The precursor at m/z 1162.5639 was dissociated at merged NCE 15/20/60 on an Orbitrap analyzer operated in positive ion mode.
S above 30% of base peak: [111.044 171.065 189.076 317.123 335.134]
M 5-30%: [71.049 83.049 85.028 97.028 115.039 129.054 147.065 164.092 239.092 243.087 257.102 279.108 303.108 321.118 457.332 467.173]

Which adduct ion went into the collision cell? [M+NH4]+
Which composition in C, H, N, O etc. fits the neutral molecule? C55H84O25
Inferred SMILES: C1(O)(CO)COC(OC2C(OC(C)=O)C(C)OC(OC(=O)C34CCC(C)(C)CC3C3=CCC5C6(C)CC(O)C(OC7OC(C(=O)O)C(O)C(O)C7O)C(C)(C(=O)O)C6CCC5(C)C3(C)CC4)C2OC2OC(C)C(O)C(O)C2O)C1O
